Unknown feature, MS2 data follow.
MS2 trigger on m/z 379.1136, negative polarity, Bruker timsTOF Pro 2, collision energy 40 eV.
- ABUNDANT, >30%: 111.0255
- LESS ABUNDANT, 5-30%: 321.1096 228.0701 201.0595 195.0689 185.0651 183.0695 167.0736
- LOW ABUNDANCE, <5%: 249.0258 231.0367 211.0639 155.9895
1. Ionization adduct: [M-H]-
2. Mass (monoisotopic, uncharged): 380.1206
3. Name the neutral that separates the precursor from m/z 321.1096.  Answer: C2H2O2
4. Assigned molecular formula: C18H21FN2O4S
5. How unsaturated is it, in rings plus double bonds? 9
6. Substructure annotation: amide, sulfonamide, benzene ring, aryl fluoride
7. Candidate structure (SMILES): c1(NC(=O)COc2ccccc2F)ccc(S(=O)(=O)N(C)C(C)C)cc1
